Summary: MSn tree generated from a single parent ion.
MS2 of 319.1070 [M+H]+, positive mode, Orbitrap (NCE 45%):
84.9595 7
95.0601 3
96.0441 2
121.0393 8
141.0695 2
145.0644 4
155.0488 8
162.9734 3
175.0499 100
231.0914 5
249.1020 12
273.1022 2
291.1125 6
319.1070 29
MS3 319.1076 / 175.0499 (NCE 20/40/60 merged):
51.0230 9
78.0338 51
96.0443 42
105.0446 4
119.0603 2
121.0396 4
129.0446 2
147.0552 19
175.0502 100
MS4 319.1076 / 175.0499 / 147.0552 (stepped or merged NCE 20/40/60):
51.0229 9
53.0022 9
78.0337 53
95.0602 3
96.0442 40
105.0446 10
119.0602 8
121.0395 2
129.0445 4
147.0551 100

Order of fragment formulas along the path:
C19H15N2O3+, minus C10H8O gives C9H7N2O2+, minus CO gives C8H7N2O+
- What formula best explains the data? C19H14N2O3
- SMILES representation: O=C1CC2c3ccccc3C1C1C(=O)N(c3cccnc3)C(=O)C21
